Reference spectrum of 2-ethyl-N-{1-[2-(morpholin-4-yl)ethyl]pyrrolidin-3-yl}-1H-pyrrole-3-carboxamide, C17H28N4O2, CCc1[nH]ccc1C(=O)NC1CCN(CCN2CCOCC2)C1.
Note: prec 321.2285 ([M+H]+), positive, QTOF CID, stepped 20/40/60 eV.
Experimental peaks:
FAINT (≤ 5 %): m/z 70.066 [C4H8N+], 79.043 [C5H5N+], 113.108 [C6H13N2+]
MODERATE (5–30 %): m/z 94.066 [C6H8N+], 96.081 [C6H10N+], 107.037, 200.177 [C10H22N3O+], 234.161 [C13H20N3O+]
INTENSE (> 30 %): m/z 114.092 [C6H12NO+], 122.061 [C7H8NO+], 321.230 [C17H29N4O2+]
